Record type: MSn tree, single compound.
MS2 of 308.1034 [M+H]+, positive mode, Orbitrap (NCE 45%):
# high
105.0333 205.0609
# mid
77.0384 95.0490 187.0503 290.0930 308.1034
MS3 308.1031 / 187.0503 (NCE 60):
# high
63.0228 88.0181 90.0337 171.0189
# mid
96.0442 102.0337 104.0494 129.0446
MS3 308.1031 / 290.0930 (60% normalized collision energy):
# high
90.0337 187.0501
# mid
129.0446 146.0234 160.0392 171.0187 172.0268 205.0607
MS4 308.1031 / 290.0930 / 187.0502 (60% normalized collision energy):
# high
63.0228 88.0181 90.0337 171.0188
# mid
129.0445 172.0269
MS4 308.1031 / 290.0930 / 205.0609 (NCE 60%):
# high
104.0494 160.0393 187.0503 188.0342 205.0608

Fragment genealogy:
C17H14N3O3+, minus C7H7NO gives C10H7N2O2+
C17H14N3O3+, minus H2O gives C17H12N3O2+, minus C7H5N gives C10H7N2O2+
formula: C17H13N3O3
smiles: Cc1nc(NC(=O)c2ccccc2)nc2cc3c(cc12)OCO3
name: N-(8-Methyl-[1,3]dioxolo[4,5-g]quinazolin-6-yl)-benzamide
